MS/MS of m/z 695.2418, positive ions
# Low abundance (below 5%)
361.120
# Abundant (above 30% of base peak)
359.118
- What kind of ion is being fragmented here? [2M+Na]+
- Molecular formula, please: C20H17FN2O2
- Proposed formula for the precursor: C40H34F2N4NaO4+
- Which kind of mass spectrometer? Bruker timsTOF Pro 2
- Collision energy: 40 eV
- Collision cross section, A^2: 239.9
